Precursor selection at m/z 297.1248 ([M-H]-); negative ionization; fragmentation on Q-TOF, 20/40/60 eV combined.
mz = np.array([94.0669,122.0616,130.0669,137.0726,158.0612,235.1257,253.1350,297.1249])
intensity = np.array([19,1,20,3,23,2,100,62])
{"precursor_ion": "C17H17N2O3-", "fragments": "253.1350 C16H17N2O-; 158.0612 C10H8NO-; 130.0669 C9H8N-; 94.0669 C6H8N-", "neutral_losses": "CO2 (carbon dioxide) to 253.1350", "formula": "C17H18N2O3", "rdbe": "10", "smiles": "Cc1ccc(C(=O)N2Cc3ccccc3CC2C(=O)O)n1C"}
